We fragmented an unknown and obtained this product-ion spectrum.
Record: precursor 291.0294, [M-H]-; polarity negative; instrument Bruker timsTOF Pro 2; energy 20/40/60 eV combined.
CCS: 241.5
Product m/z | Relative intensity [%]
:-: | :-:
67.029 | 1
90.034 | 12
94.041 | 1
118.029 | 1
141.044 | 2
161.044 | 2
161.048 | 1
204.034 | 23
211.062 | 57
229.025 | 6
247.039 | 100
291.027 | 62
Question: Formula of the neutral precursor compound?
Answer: C12H9ClN4O3
Question: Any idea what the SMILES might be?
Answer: c1(N)nccnc1C(=O)Nc1cc(Cl)cc(C(=O)O)c1
